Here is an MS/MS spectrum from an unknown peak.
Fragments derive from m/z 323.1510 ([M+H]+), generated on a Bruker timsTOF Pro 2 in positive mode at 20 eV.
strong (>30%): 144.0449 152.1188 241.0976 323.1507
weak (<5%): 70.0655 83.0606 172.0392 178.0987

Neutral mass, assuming [M+H]+: 323.1510 - 1.0073 = 322.1437 Da.
Formula: C18H18N4O2, +2.3 ppm, RDBE 12 (one of 39 candidates at 10 ppm).
Peak-by-peak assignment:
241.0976 C14H13N2O2+, loss of C4H6N2
152.1188 C8H14N3+, loss of C10H5NO2
144.0449 C9H6NO+, loss of C9H13N3O
These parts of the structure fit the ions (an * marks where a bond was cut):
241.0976 *C1CCN(C(=O)c2cc(-c3ccccc3)no2)C1
152.1188 *N1CCC(n2cc(C)cn2)C1
144.0449 *c1cc(-c2ccccc2)no1
With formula C18H18N4O2, the structure that explains the spectrum is Cc1cnn(C2CCN(C(=O)c3cc(-c4ccccc4)no3)C2)c1.
